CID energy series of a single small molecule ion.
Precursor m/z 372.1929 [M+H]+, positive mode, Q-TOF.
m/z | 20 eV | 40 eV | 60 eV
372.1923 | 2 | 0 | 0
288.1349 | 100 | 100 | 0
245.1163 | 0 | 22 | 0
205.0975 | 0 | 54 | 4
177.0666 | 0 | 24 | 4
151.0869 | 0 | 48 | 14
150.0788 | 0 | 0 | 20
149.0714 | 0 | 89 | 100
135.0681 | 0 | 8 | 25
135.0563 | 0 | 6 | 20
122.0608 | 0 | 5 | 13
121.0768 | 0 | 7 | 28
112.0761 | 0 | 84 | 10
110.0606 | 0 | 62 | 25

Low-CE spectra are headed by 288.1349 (C15H18N3O3+); high-CE spectra are headed by 149.0714 (C8H9N2O+).
Which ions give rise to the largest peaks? 288.1349 C15H18N3O3+, 205.0975 C11H13N2O2+, 177.0666 C9H9N2O2+, 151.0869 C8H11N2O+, 150.0788 C8H10N2O+, 149.0714 C8H9N2O+, 135.0681 C8H9NO+, 135.0563 C7H7N2O+. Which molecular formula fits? C20H25N3O4. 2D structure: Cc1noc(C)c1CC(=O)Nc1ccc2c(c1)N(C(=O)C(C)(C)C)CCO2.
